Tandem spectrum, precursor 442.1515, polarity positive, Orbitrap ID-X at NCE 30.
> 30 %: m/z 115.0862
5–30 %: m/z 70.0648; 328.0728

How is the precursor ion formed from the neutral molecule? [M+H]+. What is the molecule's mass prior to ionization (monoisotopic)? 441.1446. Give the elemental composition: C19H22F3N5O2S. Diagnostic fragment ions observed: 70.0648 = pyrrolinium (proline/pyrrolidine immonium). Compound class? Organic acids and derivatives > Carboxylic acids and derivatives > Amino acids, peptides, and analogues. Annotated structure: Cc1nc(NC(=O)N2CCCC2C(N)=O)sc1-c1ccnc(C(C)(C)C(F)(F)F)c1. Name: alpelisib.
